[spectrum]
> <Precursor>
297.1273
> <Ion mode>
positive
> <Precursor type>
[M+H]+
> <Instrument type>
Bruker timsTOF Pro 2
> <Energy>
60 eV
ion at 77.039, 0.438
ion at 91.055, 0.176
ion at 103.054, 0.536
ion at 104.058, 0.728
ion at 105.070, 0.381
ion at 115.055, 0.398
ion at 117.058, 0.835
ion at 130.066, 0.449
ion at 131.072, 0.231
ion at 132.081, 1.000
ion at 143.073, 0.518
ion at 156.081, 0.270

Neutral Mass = 296.1195
Formula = C14H20N2O3S
Smiles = CC(=O)N(C)C(C)c1cccc(N2CCCS2(=O)=O)c1
